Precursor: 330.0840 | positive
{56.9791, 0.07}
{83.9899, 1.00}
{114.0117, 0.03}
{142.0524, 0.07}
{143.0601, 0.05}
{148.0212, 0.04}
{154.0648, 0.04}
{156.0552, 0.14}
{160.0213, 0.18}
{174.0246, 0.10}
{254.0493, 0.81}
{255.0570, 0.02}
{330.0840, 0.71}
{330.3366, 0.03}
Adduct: [M+H]+
Formula: C15H15N5S2
Smiles: CCCSCc1nnc2sc(-c3cc4ccccc4[nH]3)nn12
Instrument: Orbitrap ID-X
Collision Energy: stepped or merged NCE 20/30/60
